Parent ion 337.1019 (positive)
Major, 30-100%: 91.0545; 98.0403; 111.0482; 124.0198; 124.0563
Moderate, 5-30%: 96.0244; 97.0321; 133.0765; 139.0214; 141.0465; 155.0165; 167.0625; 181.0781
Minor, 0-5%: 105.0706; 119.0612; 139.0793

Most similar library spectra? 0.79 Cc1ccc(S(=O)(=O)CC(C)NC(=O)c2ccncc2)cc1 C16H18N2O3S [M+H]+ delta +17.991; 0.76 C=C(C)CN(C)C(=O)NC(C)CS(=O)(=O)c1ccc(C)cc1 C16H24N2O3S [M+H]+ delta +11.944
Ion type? [M+H]+
Formula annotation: C16H17FN2O3S
Give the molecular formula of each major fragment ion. 181.0781 C9H10FN2O+, 124.0198 C6H3FNO+, 98.0403 C5H5FN+, 96.0244 C5H3FN+, 91.0545 C7H7+
Rings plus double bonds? 9
Putative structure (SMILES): Cc1ccc(S(=O)(=O)CC(C)NC(=O)c2ccncc2F)cc1
Compound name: 3-fluoro-N-[1-(4-methylbenzenesulfonyl)propan-2-yl]pyridine-4-carboxamide
MS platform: Bruker timsTOF Pro 2
Energy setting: 40 eV
CCS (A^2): 183.2
